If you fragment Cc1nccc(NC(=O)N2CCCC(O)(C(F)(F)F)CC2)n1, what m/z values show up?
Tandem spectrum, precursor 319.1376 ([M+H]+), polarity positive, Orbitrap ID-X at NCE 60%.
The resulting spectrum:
44.049 | 5; 55.054 | 5; 56.013 | 5; 56.049 | 5; 69.044 | 5; 84.080 | 8; 88.039 | 6; 95.024 | 4; 109.045 | 8; 110.071 | 12; 111.055 | 8; 127.035 | 6; 129.051 | 9; 136.050 | 100; 166.084 | 7
